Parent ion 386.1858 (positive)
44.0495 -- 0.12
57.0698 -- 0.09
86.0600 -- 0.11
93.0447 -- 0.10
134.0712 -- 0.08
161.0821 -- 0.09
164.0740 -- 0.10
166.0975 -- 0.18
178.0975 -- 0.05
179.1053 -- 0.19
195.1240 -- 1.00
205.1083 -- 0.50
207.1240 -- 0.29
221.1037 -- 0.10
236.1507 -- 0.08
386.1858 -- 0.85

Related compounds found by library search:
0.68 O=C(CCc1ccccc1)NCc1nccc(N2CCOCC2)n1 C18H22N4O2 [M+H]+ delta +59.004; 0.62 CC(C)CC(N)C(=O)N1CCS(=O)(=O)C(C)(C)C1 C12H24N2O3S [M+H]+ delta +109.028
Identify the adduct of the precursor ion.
[M+H]+
Formulas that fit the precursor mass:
C16H27N5O4S (+0.4 ppm), C13H25F2N5O6 (+3.2 ppm), C17H28FN5S2 (+3.9 ppm); 40 CHNOPSFCl formulas within 5 ppm
Proposed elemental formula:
C16H27N5O4S
Hallmark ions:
57.0698 = butyl cation
Which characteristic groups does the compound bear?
amide; sulfonamide; morpholine; pyrimidine
Give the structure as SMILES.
CCCCS(=O)(=O)N(C)CC(=O)NCc1nccc(N2CCOCC2)n1
Which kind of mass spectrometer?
Orbitrap ID-X, MSn scans merged into one pseudo-MS2
CE:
merged NCE 20/40/45/60
